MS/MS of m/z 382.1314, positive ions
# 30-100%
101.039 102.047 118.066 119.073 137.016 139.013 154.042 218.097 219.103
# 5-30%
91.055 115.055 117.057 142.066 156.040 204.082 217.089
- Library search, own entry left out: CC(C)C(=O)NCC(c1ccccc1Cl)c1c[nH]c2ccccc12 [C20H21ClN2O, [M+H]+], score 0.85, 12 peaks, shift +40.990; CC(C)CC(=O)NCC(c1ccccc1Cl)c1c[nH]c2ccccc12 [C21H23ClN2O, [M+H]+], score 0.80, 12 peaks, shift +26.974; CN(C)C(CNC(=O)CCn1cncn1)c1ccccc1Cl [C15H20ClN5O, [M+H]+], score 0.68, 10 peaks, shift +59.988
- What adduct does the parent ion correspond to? [M+H-NH3]+
- Anyone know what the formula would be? C21H23ClN4O2
- Peak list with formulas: 218.097 C16H12N+, 137.016 C8H6Cl+, 118.066 C8H8N+
- 2D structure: NC(=O)NCCCC(=O)NCC(c1ccccc1Cl)c1c[nH]c2ccccc12
- Which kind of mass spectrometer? Bruker timsTOF Pro 2
- Energy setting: 60 eV
- CCS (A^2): 191.3
